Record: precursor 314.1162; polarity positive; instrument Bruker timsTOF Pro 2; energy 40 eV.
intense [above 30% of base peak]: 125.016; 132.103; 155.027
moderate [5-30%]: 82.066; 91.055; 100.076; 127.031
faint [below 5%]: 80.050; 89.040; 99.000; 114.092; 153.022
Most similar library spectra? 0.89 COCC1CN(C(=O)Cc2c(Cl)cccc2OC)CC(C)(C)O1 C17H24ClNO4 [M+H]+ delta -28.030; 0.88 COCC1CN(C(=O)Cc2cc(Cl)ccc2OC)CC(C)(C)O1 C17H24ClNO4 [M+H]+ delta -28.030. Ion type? [M+H]+. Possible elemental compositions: C14H20FN3S2 (+2.1 ppm), C15H20ClNO4 (+2.7 ppm), C8H16F5N3O4 (+9.0 ppm); 44 CHNOPSFCl formulas within 10 ppm. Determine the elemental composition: C15H20ClNO4. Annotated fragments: 155.027 C8H8ClO+; 132.103 C6H14NO2+; 127.031 C7H8Cl+; 125.016 C7H6Cl+; 114.092 C6H12NO+; 100.076 C5H10NO+; 91.055 C7H7+; 82.066 C5H8N+. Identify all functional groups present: amide, alcohol, methoxy, benzene ring, pyrrolidine, aryl chloride. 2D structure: COc1ccc(Cl)cc1CC(=O)N1CC(OC)CC1CO.
